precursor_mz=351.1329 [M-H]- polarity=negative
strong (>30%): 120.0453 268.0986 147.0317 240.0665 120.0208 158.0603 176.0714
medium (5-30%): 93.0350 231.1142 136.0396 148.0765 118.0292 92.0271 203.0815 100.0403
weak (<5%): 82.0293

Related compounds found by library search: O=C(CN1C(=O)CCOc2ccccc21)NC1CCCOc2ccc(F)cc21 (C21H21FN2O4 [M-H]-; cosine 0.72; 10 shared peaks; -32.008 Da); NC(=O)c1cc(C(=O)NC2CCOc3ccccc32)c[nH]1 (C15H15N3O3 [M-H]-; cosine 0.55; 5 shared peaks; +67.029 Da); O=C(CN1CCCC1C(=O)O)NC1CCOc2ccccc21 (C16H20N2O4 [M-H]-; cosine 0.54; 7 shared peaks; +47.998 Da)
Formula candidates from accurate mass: C21H21FN2S (-2.2 ppm), C16H24F3O3P (-3.8 ppm), C17H24ClF3O2 (-4.3 ppm), C20H20N2O4 (-6.1 ppm), C10H20F4N4O5 (+9.1 ppm); 74 CHNOPSFCl formulas within 10 ppm
From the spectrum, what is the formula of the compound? C20H20N2O4
Peak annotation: 268.0986 C16H14NO3-, 240.0665 C14H10NO3-, 176.0714 C10H10NO2-, 158.0603 C10H8NO-, 147.0317 C8H5NO2-, 120.0453 C7H6NO-, 120.0208 C7H4O2-, 93.0350 C6H5O-
Which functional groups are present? amide; lactam; benzene ring
Enter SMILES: O=C(CN1C(=O)CCOc2ccccc21)NC1CCOc2ccccc21
Common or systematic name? N-(3,4-dihydro-2H-1-benzopyran-4-yl)-2-(4-oxo-2,3,4,5-tetrahydro-1,5-benzoxazepin-5-yl)acetamide
MS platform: Bruker timsTOF Pro 2
Energy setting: 40 eV
Collision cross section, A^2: 180.4
